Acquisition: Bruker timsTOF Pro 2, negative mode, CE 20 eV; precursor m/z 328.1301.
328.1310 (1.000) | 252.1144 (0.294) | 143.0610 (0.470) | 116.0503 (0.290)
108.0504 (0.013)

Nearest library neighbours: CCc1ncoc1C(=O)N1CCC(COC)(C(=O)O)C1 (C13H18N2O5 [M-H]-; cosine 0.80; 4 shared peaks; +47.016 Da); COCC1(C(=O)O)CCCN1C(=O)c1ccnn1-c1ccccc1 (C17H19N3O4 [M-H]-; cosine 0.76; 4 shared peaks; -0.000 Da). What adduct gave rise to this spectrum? [M-H]-. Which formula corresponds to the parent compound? C17H19N3O4. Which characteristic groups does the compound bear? carboxylic acid; amide; methoxy; benzene ring; pyrrolidine; pyrazole. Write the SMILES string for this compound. COC1CN(C(=O)c2ccn(-c3ccccc3)n2)C(C)(C(=O)O)C1.
